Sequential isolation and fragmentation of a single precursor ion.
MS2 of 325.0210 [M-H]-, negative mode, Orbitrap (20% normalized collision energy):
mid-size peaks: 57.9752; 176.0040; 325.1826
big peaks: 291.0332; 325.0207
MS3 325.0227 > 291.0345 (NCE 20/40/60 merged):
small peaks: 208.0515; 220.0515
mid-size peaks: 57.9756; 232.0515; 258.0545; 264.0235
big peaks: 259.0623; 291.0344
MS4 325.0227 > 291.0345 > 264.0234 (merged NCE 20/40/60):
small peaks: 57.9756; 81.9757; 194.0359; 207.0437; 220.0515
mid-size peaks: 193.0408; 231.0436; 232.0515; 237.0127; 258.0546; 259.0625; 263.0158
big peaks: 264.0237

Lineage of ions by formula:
C15H9N4OS2- -(H2S)-> C15H7N4OS- -(CHN)-> C14H6N3OS-
{"formula": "C15H10N4OS2", "smiles": "O=c1nc(SCc2cccc3nsnc23)[nH]c2ccccc12"}
